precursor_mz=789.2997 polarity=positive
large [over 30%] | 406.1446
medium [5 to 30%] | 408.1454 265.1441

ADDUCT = [2M+Na]+
NEUTRAL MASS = 383.1555
FORMULA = C22H25NO3S
INSTRUMENT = Bruker timsTOF Pro 2
COLLISION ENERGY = 60 eV
CCS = 274.1
